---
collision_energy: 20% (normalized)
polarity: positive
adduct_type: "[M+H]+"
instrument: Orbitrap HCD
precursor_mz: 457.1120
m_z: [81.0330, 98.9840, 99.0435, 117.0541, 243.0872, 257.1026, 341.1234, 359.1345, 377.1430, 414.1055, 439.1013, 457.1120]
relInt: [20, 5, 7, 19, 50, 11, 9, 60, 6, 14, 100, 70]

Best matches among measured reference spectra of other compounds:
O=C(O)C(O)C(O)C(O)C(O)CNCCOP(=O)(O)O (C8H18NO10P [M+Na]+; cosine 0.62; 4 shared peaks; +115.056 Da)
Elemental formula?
C17H21N4O9P
Label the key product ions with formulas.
439.1013 C17H20N4O8P+; 359.1345 C17H19N4O5+; 243.0872 C12H11N4O2+; 117.0541 C5H9O3+; 99.0435 C5H7O2+; 98.9840 H4O4P+; 81.0330 C5H5O+
Can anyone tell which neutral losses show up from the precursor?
H2O (water) to 439.1013; H3O4P (phosphoric acid) to 359.1345
How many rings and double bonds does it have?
10
Which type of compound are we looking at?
Flavin nucleotides
npclassifier:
Alkaloids / Pseudoalkaloids
Annotated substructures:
alcohol, phosphate, benzene ring, pyrimidine
Putative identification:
flavin mononucleotide
Structure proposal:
Cc1cc2nc3c(=O)[nH]c(=O)nc-3n(CC(O)C(O)C(O)COP(=O)(O)O)c2cc1C
Which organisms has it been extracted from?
Homo sapiens
